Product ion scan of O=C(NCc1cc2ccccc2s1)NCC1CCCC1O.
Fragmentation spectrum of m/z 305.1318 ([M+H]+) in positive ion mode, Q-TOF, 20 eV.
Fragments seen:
m/e	I(rel)	label
81.0708	7	C6H9+
85.0403	3	C3H5N2O+
98.0973	65	C6H12N+
110.0975	4	C7H12N+
116.1078	81	C6H14NO+
147.0270	100	C9H7S+
153.1030	46	C8H13N2O+
164.0543	2	C9H10NS+
171.1137	10	C8H15N2O2+
287.1221	93	C16H19N2OS+
305.1326	36	C16H21N2O2S+
Collision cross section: 247.0
